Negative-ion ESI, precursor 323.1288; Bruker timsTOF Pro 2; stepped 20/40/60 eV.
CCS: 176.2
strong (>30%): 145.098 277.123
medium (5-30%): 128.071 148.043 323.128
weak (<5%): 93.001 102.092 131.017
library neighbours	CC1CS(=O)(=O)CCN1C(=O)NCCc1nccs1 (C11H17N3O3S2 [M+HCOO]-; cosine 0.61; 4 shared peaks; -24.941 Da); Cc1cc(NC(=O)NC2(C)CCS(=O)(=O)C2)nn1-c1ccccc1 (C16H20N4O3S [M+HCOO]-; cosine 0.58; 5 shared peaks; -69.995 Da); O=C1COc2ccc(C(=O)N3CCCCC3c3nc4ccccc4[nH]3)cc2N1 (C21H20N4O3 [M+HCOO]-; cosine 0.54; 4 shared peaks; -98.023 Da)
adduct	[M+HCOO]-
neutral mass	278.1300
candidate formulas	C11H19F5O2 (+0.3 ppm), C11H22N2O4S (+2.0 ppm), C6H17F3N6O3 (-3.0 ppm), C15H14N6 (+9.4 ppm); 23 CHNOPSFCl formulas within 10 ppm
formula	C11H22N2O4S
fragments	277.123 C11H21N2O4S-; 148.043 C5H10NO2S-; 145.098 C6H13N2O2-; 131.017 C5H7O2S-; 128.071 C6H10NO2-
smiles	CC(C)C(CO)NC(=O)NC1CCCS(=O)(=O)C1
